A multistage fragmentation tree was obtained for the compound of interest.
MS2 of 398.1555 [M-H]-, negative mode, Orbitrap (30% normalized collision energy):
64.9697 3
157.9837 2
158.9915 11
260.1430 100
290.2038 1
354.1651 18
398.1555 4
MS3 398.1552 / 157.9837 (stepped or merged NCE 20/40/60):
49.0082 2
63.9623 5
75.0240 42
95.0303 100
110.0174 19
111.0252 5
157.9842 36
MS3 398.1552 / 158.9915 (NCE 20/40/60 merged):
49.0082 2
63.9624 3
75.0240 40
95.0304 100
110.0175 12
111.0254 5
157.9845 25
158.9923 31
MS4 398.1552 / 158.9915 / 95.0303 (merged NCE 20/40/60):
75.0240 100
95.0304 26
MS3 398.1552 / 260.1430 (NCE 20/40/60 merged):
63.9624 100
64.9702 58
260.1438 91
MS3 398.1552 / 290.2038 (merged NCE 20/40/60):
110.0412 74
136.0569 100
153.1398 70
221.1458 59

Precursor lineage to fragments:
C18H25FN3O4S-, minus C7H3FO2 gives C11H22N3O2S-
1. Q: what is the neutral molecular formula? C18H26FN3O4S
2. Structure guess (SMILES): CN1CCCCC1CN1CCN(S(=O)(=O)c2cc(F)cc(C(=O)O)c2)CC1
3. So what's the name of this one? 3-fluoro-5-({4-[(1-methylpiperidin-2-yl)methyl]piperazin-1-yl}sulfonyl)benzoic acid
